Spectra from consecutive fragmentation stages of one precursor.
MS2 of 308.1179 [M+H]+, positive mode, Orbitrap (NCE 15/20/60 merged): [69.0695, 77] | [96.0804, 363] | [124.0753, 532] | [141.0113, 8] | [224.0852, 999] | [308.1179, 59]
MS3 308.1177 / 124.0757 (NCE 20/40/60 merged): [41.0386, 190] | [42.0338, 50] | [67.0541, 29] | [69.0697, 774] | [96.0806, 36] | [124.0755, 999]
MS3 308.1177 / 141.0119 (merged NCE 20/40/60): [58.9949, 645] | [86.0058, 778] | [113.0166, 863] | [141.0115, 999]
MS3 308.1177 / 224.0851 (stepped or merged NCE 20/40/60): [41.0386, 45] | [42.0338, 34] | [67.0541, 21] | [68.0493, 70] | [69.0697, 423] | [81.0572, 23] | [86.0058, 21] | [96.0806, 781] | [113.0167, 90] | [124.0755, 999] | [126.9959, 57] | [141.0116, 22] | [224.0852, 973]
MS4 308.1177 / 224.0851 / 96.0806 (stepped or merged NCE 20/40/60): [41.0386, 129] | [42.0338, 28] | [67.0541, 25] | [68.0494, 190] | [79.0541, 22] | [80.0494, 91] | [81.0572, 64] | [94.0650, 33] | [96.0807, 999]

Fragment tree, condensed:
C13H18N5O2S+, minus C6H8N4OS gives C7H10NO+
C13H18N5O2S+, minus C8H13N3O gives C5H5N2OS+
C13H18N5O2S+, minus C3H4N2O gives C10H14N3OS+, minus C4H4N2OS gives C6H10N+
Formula	C13H17N5O2S
Smiles	Cc1noc(C2CCCCN2CC(=O)Nc2nccs2)n1
